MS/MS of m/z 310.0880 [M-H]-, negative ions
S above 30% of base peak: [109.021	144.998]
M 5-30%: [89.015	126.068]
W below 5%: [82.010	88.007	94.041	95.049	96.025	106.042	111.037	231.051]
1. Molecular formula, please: C13H15ClFN5O
2. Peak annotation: 144.998 C5H3ClFN2-, 126.068 C5H8N3O-, 109.021 C5H2FN2-, 94.041 C4H4N3-, 89.015 C5HN2-
3. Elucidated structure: COCc1nc2n(n1)CC(Nc1c(F)cncc1Cl)CC2
4. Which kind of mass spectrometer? Bruker timsTOF Pro 2
5. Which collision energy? 60 eV
6. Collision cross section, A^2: 171.4
